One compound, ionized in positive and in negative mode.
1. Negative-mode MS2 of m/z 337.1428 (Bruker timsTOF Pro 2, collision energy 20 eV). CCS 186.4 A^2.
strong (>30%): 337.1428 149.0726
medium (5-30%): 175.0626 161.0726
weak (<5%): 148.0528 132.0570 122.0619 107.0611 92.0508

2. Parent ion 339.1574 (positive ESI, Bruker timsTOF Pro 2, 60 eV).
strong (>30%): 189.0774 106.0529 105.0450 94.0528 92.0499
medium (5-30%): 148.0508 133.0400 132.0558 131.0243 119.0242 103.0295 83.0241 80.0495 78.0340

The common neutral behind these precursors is 338.1501 from 337.1428 as [M-H]-; 338.1501 from 339.1574 as [M+H]+.
Question: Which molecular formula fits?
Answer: C17H18N6O2
Question: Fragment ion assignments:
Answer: from the [M-H]- precursor, 175.0626 C8H7N4O-; 161.0726 C9H9N2O-; 149.0726 C8H9N2O-; 132.0570 C7H6N3-
Question: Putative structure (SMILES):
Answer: Cc1noc(-c2cccnc2NCCC(=O)NCc2ccncc2)n1
